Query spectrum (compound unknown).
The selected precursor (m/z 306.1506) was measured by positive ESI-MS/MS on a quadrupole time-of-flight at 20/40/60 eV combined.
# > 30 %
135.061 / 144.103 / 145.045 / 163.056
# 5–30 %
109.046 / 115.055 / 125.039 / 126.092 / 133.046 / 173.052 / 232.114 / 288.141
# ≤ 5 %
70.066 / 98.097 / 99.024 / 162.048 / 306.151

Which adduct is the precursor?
[M+H]+
Monoisotopic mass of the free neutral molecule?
305.1427
Calculated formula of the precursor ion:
C17H21FNO3+
Give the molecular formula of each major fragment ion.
163.056 C10H8FO+; 145.045 C10H6F+; 135.061 C9H8F+
How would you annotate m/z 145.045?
C10H6F+
Which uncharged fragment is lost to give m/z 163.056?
C7H13NO2
Signature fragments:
109.046 = fluorobenzyl
Molecular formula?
C17H20FNO3
What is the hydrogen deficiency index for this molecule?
8
Structural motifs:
carboxylic acid, amide, benzene ring, aryl fluoride
Structure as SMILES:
CC(CN(C(=O)C1CC1c1ccccc1F)C1CC1)C(=O)O
